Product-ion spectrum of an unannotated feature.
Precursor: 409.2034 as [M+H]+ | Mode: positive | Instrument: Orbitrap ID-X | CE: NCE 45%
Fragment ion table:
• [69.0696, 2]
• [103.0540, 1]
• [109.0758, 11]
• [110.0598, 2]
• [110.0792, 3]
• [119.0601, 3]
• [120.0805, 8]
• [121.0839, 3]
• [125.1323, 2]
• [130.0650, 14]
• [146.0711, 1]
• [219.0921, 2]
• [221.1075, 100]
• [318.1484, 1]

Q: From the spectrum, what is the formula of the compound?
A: C26H24N4O
Q: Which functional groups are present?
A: amide, benzene ring, indole, imidazole
Q: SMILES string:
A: O=C(CCn1ccc2ccccc21)NC(Cc1ccccc1)c1nc2ccccc2[nH]1
